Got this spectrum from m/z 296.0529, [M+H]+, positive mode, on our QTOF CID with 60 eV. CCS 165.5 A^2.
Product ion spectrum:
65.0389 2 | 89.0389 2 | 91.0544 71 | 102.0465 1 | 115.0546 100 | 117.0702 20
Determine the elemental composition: C12H13N3O2S2. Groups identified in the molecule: sulfonamide, benzene ring. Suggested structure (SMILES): Cc1nnc(NS(=O)(=O)c2ccc3c(c2)CCC3)s1.
